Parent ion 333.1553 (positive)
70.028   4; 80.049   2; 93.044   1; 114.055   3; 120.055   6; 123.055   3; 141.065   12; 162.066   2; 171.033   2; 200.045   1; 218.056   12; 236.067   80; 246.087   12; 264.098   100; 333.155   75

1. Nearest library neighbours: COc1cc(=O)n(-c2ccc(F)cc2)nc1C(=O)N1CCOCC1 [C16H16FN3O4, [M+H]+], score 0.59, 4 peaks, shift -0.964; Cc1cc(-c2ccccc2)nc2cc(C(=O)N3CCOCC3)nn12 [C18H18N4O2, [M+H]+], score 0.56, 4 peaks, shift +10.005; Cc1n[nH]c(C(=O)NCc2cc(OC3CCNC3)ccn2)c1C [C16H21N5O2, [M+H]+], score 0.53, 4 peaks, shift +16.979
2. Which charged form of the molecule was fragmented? [M+H]+
3. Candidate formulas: C13H24ClF3N2O2 (+0.6 ppm), C11H21ClN8O2 (+1.3 ppm), C16H20N4O4 (-1.3 ppm), C17H21FN4S (+2.8 ppm), C15H23F2N2O2P (+4.5 ppm); 25 CHNOPSFCl formulas within 5 ppm
4. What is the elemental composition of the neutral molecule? C16H20N4O4
5. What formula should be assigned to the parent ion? C16H21N4O4+
6. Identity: ethyl 5,7-dimethyl-2-(4-morpholinylcarbonyl)pyrazolo[1,5-a]pyrimidine-6-carboxylate
7. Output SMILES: CCOC(=O)c1c(C)nc2cc(C(=O)N3CCOCC3)nn2c1C
8. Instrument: Orbitrap ID-X
9. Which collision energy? NCE 20/30/60 merged
